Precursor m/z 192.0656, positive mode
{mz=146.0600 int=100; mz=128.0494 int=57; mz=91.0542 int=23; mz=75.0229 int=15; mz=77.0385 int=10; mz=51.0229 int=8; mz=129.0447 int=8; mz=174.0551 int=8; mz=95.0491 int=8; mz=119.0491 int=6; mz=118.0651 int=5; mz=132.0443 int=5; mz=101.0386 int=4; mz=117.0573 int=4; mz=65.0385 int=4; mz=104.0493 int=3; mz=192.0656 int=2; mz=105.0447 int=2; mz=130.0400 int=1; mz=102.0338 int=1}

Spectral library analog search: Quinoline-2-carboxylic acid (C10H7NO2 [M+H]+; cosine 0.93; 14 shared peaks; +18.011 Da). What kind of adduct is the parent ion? [M+H]+. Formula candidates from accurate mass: C10H9NO3 (+0.4 ppm), C8H11F2NS (+1.6 ppm), C5H10ClN5O (+4.9 ppm). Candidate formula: C10H9NO3. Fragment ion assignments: 146.0600 C9H8NO+; 128.0494 C9H6N+; 91.0542 C7H7+. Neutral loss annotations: CH2O2 (formic acid (or H2O + CO)) to 146.0600. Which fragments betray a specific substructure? 91.0542 = benzyl/tropylium, 77.0385 = phenyl. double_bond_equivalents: 7. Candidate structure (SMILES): O=C(O)CC1C(=O)Nc2ccccc21. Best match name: Oxindole-3-acetic acid. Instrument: Orbitrap ID-X, MSn scans merged into one pseudo-MS2. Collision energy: NCE 15/20/40/60 merged.
